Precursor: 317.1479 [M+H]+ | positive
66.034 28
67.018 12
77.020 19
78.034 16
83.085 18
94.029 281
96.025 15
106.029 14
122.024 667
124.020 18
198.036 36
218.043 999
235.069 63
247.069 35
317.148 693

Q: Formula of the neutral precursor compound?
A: C15H19F3N2O2
Q: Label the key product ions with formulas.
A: 247.069 C10H10F3N2O2+, 235.069 C9H10F3N2O2+, 218.043 C9H7F3NO2+, 198.036 C9H6F2NO2+, 122.024 C6H4NO2+
Q: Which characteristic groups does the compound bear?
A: amide; pyridine; trifluoromethyl
Q: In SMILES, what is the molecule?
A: CCC1(CNC(=O)c2cccnc2OC(C)C(F)(F)F)CC1
Q: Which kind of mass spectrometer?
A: Bruker timsTOF Pro 2
Q: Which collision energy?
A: 20/40/60 eV combined
Q: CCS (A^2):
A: 167.1
